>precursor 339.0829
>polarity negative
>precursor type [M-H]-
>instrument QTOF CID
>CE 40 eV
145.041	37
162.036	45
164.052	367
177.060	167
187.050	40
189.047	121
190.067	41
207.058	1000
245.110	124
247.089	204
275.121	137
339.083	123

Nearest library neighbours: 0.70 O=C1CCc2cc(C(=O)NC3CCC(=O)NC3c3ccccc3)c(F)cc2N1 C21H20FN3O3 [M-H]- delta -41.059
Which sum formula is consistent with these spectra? C15H17FN2O4S
Proposed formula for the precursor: C15H16FN2O4S-
Losses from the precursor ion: O2S (sulfur dioxide) to 275.121
Compute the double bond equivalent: 8
Key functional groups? amide; lactam; sulfone; benzene ring; aryl fluoride
Annotated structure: c1(F)cc2c(cc1C(=O)NC1(C)CCS(=O)(=O)C1)CCC(=O)N2
